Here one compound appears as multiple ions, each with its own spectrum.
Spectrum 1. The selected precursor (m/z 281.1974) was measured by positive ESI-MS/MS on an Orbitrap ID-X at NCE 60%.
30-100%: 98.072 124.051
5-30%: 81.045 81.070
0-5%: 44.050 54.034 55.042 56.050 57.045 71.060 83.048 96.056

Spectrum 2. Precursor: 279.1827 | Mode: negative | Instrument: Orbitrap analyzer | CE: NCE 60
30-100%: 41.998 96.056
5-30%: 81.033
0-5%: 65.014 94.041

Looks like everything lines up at 280.1901 from 281.1974 as [M+H]+; 280.1900 from 279.1827 as [M-H]- neutral.
Formula	C14H24N4O2
Fragments	from the [M+H]+ precursor, 124.051 C5H6N3O+, 98.072 C4H8N3+, 83.048 C3H5N3+, 81.070 C6H9+, 81.045 C4H5N2+
Smiles	C1CCCCC1C(C)(CO)NC(=O)Nc1ccnn1C
